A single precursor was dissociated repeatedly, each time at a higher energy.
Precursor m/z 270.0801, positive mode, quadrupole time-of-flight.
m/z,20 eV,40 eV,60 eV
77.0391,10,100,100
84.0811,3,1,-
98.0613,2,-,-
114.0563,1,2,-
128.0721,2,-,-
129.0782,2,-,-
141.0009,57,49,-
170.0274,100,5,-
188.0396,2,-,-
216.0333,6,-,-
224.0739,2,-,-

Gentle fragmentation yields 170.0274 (C7H8NO2S+) as the main ion, while stronger fragmentation makes 77.0391 (C6H5+) the main ion.
What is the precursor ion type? [M+H]+
Top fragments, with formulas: 170.0274 C7H8NO2S+, 141.0009 C6H5O2S+, 77.0391 C6H5+
Deduce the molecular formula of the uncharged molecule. C12H15NO4S
Identify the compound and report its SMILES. O=C(O)CN(CC1CC1)S(=O)(=O)c1ccccc1
